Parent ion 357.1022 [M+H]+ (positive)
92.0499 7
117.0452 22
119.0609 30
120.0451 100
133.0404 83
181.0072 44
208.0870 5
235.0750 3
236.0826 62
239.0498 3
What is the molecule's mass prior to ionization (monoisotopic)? 356.0943. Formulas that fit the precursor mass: C10H22ClN6O2PS (-0.5 ppm), C17H16N4O3S (+1.7 ppm), C9H17F5N4O3S (+2.2 ppm), C13H20F3N2O2PS (+3.9 ppm), C14H22F2O4S2 (+6.1 ppm); 115 CHNOPSFCl formulas within 10 ppm. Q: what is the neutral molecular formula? C17H16N4O3S. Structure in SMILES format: C=CCNC(=O)c1ccccc1NS(=O)(=O)c1c[nH]c2ncccc12. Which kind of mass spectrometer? Bruker timsTOF Pro 2. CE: 40 eV. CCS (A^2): 178.0.
